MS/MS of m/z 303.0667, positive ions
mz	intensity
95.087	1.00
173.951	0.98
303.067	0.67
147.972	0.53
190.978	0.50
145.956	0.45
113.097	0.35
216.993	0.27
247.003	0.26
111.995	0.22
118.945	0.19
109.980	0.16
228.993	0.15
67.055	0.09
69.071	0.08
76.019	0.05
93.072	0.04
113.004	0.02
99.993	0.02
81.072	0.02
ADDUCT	[M+H]+
CANDIDATE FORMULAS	C13H16Cl2N2O2 (+1.8 ppm), C11H14F4O3S (-1.8 ppm), C14H11ClN4O2 (+7.8 ppm), C16H12ClFN2O (-9.3 ppm); 66 CHNOPSFCl formulas within 10 ppm
FORMULA	C13H16Cl2N2O2
FRAGMENTS	173.951 C6H2Cl2NO+, 147.972 C5H4Cl2N+, 95.087 C7H11+
SMILES	CC1(C)CC(NC(=O)c2c(Cl)cncc2Cl)CCO1
INSTRUMENT	Bruker timsTOF Pro 2
COLLISION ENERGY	20/40/60 eV combined
CCS	161.5
